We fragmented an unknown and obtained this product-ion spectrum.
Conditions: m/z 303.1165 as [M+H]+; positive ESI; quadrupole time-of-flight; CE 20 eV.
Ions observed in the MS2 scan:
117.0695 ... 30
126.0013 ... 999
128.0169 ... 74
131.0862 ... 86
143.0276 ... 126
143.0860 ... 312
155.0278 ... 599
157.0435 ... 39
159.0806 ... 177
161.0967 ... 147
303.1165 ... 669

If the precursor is [M+H]+, then M = 303.1165 - 1.0073 = 302.1092 Da.
Within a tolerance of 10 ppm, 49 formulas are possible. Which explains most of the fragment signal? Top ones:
C16H18N2O2S +1.1 ppm, 99%
C10H24Cl2N4S -2.2 ppm, 72%
C13H19FN2O3S -2.7 ppm, 99%
C11H19ClN6S +3.9 ppm, 87%
C9H15FN8OS +6.2 ppm, 99%
Rather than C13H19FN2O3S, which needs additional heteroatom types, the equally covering C16H18N2O2S is selected (+1.1 ppm, RDBE 9).
Main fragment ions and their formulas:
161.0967 C11H13O+, loss of C5H6N2OS
159.0806 C11H11O+, loss of C5H8N2OS
157.0435 C6H9N2OS+, loss of C10H10O
155.0278 C6H7N2OS+, loss of C10H12O
143.0860 C11H11+, loss of C5H8N2O2S
143.0276 C5H7N2OS+, loss of C11H12O
131.0862 C10H11+, loss of C6H8N2O2S
128.0169 C5H6NOS+, loss of C11H13NO
126.0013 C5H4NOS+, loss of C11H15NO
So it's C1(c2ccccc2)OCCC1CNC(=O)c1csnc1C, which fits C16H18N2O2S.
